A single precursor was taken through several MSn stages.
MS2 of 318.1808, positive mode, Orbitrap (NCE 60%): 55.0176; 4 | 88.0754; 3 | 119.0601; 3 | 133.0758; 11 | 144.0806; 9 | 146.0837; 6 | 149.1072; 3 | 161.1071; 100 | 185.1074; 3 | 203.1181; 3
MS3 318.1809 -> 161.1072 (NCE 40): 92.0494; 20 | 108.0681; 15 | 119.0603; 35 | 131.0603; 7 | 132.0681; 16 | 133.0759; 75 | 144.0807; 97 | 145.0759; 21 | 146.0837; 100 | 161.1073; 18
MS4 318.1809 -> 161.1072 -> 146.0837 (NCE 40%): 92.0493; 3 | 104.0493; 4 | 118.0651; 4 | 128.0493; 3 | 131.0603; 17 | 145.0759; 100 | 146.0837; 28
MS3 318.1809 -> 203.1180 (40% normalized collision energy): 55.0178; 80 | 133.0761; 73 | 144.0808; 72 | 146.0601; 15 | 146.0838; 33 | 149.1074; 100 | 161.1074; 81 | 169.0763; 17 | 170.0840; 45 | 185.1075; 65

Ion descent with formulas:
C17H24N3O3+ -(C7H11NO3)-> C10H13N2+ -(CH3)-> C9H10N2+
C17H24N3O3+ -(C5H9NO2)-> C12H15N2O+
Q: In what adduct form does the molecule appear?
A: [M+H]+
Q: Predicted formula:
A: C17H23N3O3
Q: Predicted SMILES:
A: CC1(C)Nc2ccccc2N(CCC(=O)N2CCOCC2)C1=O
